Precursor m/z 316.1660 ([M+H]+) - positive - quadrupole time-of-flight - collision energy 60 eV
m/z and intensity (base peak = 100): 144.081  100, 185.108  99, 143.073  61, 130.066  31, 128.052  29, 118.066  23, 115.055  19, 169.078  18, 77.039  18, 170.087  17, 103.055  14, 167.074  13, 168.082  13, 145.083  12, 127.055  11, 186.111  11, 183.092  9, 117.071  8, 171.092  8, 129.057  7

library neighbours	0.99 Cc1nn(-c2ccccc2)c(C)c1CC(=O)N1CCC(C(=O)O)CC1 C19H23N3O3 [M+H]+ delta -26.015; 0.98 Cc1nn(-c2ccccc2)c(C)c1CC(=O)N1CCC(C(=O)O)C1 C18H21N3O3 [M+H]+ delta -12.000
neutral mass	315.1583
candidate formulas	C10H27ClN5O2P (-1.2 ppm), C17H21N3O3 (+1.4 ppm), C14H22FN3O4 (-2.3 ppm); 34 CHNOPSFCl formulas within 10 ppm
formula	C17H21N3O3
fragments	185.108 C12H13N2+, 183.092 C12H11N2+, 170.087 C11H10N2+, 169.078 C11H9N2+, 168.082 C12H10N+, 167.074 C12H9N+, 77.039 C6H5+
rdbe	9
name	3-[2-(3,5-dimethyl-1-phenyl-1H-pyrazol-4-yl)acetamido]-2-methylpropanoic acid
smiles	Cc1nn(-c2ccccc2)c(C)c1CC(=O)NCC(C)C(=O)O
